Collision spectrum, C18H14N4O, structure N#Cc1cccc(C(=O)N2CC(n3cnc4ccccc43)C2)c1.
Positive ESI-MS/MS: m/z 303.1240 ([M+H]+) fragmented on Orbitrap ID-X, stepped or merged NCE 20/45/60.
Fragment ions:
strong (>30%): 130.0286 [C8H4NO+] 303.1247 [C18H15N4O+]
medium (5-30%): 120.0441 [C7H6NO+] 130.0391 145.0758 [C9H9N2+]
weak (<5%): 185.0710 [C11H9N2O+]
